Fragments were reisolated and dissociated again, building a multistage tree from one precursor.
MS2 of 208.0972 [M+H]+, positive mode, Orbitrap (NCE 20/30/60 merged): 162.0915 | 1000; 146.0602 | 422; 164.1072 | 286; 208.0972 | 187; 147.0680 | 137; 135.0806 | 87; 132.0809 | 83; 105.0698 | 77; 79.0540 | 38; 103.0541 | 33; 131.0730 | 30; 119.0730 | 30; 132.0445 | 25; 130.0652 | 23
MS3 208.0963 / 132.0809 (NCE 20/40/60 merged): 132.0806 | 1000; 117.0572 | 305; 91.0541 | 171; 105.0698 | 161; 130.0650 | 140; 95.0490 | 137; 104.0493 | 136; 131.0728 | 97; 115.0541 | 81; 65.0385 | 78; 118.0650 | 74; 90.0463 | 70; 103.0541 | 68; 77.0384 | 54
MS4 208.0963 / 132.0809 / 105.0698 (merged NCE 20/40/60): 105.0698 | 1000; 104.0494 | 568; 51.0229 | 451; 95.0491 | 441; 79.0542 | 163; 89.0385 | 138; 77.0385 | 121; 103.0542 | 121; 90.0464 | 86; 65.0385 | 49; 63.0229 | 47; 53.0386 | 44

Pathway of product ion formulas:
C11H14NO3+, minus C2H4O3 gives C9H10N+, minus CHN gives C8H9+
Question: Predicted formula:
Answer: C11H13NO3
Question: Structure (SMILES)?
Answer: COc1cccc2c1CCNC2C(=O)O
